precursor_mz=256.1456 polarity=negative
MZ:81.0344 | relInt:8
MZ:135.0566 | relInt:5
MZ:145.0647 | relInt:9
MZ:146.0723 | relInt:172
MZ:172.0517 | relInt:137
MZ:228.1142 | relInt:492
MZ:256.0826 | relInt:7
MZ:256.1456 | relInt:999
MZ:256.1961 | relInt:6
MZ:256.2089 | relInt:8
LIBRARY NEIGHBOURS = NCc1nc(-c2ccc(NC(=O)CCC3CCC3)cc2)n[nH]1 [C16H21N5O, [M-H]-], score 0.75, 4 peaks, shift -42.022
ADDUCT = [M-H]-
CANDIDATE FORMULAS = C15H19N3O (+0.2 ppm), C7H21ClFN7 (-0.9 ppm), C12H20FN3O2 (-4.2 ppm)
FORMULA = C15H19N3O
PRECURSOR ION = C15H18N3O-
GROUPS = amide; pyridine; imidazole
SMILES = Cc1cccn2c(NC(=O)C(C)C3CCC3)cnc12
INSTRUMENT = Orbitrap ID-X, MSn scans merged into one pseudo-MS2
COLLISION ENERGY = stepped or merged NCE 20/40/45/60
